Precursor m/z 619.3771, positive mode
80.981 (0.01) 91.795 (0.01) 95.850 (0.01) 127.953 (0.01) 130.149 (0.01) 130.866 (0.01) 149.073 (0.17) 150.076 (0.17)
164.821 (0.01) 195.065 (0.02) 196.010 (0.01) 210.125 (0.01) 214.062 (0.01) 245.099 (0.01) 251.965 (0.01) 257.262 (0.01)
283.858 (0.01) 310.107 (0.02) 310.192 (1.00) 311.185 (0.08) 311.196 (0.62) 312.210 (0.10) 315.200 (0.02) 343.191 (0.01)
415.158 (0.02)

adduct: [2M+H]+
formula: C19H23N3O
precursor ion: C38H47N6O2+
fragments: 310.192 C19H24N3O+; 149.073 C8H9N2O+
groups: amide; benzene ring; pyrazole
smiles: Cc1cc(C)c2c(c1)CCN(C(=O)c1cnn3c1CCCC3)C2
instrument: Bruker timsTOF Pro 2
collision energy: 20/40/60 eV combined
ccs: 238.7
